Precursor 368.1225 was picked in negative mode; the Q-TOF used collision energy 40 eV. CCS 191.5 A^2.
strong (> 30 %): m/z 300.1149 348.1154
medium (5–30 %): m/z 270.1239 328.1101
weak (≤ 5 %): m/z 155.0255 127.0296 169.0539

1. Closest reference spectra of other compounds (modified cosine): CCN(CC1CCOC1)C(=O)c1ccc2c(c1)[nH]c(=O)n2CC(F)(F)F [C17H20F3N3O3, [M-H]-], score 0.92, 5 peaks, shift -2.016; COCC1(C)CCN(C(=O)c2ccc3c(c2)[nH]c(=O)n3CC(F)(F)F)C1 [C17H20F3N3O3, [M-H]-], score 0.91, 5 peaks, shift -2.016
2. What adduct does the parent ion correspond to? [M-H]-
3. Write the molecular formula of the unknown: C17H18F3N3O3
4. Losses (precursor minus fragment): FH (hydrogen fluoride) to 348.1154
5. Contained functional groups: amide, alcohol, benzene ring, piperidine, pyrrolidine, imidazole, trifluoromethyl
6. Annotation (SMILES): O=C(c1ccc2c(c1)[nH]c(=O)n2CC(F)(F)F)N1C2CCC1CC(O)C2
